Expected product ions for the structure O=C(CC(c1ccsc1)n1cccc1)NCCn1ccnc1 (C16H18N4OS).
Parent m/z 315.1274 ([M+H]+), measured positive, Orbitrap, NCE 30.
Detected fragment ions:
+++ [>30%]:
162.037 [C9H8NS+]
++ [5-30%]:
69.045 [C3H5N2+]; 180.048 [C9H10NOS+]; 247.091 [C13H15N2OS+]
